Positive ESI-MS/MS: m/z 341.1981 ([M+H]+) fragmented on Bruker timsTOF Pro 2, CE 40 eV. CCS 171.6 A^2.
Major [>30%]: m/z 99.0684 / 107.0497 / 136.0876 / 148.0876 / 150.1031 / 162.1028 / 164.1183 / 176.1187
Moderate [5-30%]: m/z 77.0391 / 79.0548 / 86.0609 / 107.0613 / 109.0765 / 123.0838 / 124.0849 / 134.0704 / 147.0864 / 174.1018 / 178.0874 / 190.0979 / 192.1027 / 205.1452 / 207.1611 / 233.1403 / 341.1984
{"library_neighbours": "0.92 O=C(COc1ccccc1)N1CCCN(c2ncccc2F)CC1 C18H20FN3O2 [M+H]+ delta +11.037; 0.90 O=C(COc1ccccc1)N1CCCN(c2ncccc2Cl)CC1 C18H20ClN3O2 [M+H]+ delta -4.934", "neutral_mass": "340.1899", "formula": "C19H24N4O2", "precursor_ion": "C19H25N4O2+", "smiles": "Cc1cnc(C)c(N2CCCN(C(=O)COc3ccccc3)CC2)n1"}
